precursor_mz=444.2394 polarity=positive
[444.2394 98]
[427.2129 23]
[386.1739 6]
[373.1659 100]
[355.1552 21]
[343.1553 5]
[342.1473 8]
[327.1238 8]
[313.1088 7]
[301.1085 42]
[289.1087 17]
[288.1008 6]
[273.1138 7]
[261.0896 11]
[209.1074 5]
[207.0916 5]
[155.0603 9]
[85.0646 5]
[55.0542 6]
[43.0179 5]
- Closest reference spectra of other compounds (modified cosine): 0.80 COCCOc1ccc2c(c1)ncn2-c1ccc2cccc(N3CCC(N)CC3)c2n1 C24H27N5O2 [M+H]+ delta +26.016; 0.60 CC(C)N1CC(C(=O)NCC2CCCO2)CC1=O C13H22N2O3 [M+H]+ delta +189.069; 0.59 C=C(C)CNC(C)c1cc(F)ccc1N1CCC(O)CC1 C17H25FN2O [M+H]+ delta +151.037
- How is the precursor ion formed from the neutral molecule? [M+H]+
- Determine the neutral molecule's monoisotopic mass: 443.2321
- Which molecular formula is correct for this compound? C26H29N5O2
- Fragment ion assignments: 427.2129 C26H27N4O2+; 373.1659 C22H21N4O2+; 355.1552 C22H19N4O+; 327.1238 C20H15N4O+; 301.1085 C18H13N4O+; 289.1087 C17H13N4O+; 273.1138 C17H13N4+; 155.0603 C10H7N2+
- Unsaturation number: 15
- SMILES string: n1(-c2ccc3cccc(N4CCC(N)CC4)c3n2)cnc2cc(OCC3(C)COC3)ccc21
- Which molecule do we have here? Crenolanib
- Which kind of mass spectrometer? Orbitrap ID-X
- Collision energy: stepped or merged NCE 20/45/60
